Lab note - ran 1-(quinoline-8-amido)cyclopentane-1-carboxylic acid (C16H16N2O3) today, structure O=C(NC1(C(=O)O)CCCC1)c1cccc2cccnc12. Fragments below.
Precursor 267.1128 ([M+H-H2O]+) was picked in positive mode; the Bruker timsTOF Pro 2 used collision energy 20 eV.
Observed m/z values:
mz,intensity
83.012,8
156.045,100
221.104,9
239.116,55
Collision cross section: 157.8
